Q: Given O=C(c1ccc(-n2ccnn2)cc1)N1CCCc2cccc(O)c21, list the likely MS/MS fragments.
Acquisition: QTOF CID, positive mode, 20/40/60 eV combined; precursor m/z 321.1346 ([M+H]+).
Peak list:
89.0388 / 26 C7H5+
104.0260 / 13
116.0499 / 29 C8H6N+
144.0452 / 91 C9H6NO+
145.0622 / 90
148.0763 / 9 C9H10NO+
149.0834 / 11
321.1355 / 100 C18H17N4O2+
